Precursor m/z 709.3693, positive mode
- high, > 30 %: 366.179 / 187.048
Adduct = [2M+Na]+
Neutral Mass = 343.1896
Formula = C19H25N3O3
Fragments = 366.179 C19H25N3NaO3+; 187.048 C8H8N2NaO2+
Groups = urea; pyridine; piperidine; furan
Smiles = Cc1ccc(C2CC(C)CCN2C(=O)Nc2c(C)ccn(C)c2=O)o1
Instrument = Bruker timsTOF Pro 2
Collision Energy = 20/40/60 eV combined
Ccs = 262.2
